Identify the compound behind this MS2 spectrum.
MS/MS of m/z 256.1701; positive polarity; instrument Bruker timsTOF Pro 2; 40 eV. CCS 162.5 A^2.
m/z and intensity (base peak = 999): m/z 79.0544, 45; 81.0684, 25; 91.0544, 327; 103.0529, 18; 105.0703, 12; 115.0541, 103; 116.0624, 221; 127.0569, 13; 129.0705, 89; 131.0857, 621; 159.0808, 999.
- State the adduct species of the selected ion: [M+H-H2O]+
- Candidate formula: C17H23NO2
- how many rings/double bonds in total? 7
- Predicted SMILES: Cc1ccc(C(=O)NCC(CO)C2CC2)c2c1CCC2
